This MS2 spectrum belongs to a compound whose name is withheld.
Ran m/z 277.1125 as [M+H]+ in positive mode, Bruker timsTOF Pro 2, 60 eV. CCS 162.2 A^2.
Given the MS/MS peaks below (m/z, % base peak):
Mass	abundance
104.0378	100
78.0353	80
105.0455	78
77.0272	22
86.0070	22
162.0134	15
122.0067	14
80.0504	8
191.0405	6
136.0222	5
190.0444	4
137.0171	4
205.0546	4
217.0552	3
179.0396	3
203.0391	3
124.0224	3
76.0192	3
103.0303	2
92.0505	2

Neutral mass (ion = [M+H]+): 277.1125 - 1.0073 = 276.1052 Da.
How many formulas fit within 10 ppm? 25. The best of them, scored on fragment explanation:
C10H17FN4O2S -1.5 ppm, 91%
C13H16N4OS +2.7 ppm, 100%
C11H21N2O2PS -3.3 ppm, 91%
C11H18FN2O3P +4.8 ppm, 88%
C10H14F2N4O3 +6.6 ppm, 89%
C13H16N4OS accounts for the largest share of fragment intensity and is selected (+2.7 ppm, RDBE 8).
Can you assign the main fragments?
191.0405 C8H7N4S+, loss of C5H10O
190.0444 C9H8N3S+, loss of morpholine (C4H9NO)
162.0134 C7H4N3S+, loss of C6H13NO
137.0171 C6H5N2S+, loss of C7H12N2O
80.0504 C5H6N+, loss of C8H11N3OS
78.0353 C5H4N+, loss of C8H13N3OS
77.0272 C5H3N+, loss of C8H14N3OS
Final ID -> CCC1CN(c2nnc(-c3ccccn3)s2)CCO1 | C13H16N4OS
